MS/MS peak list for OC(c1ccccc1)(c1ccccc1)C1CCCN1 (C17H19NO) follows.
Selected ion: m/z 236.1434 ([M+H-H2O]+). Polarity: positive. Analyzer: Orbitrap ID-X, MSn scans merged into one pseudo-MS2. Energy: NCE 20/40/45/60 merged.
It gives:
77.038  18
91.054  8
103.054  13
117.057  10
130.065  51
152.062  7
158.096  24
167.085  10
179.085  6
208.112  9
236.143  100
